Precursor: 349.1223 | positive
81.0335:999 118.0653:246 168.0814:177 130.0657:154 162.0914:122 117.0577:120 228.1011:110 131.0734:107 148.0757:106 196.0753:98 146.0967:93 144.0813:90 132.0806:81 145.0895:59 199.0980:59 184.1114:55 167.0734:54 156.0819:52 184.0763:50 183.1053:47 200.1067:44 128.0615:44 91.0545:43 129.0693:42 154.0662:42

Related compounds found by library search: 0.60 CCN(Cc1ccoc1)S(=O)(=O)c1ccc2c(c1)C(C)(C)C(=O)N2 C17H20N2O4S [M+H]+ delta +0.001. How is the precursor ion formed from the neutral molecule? [M+H]+. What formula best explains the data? C17H20N2O4S. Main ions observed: 162.0914 C10H12NO+, 148.0757 C9H10NO+, 146.0967 C10H12N+, 131.0734 C9H9N+, 130.0657 C9H8N+, 118.0653 C8H8N+, 117.0577 C8H7N+, 81.0335 C5H5O+. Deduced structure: CC(=O)N1c2ccc(S(=O)(=O)N(C)Cc3ccoc3)cc2CC1C. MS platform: Bruker timsTOF Pro 2. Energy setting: 60 eV. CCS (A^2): 182.3.
